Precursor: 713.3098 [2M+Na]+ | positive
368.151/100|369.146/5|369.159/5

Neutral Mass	345.1601
Formula	C17H20FN5O2
Instrument	Bruker timsTOF Pro 2
Collision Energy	40 eV
Ccs	250.1
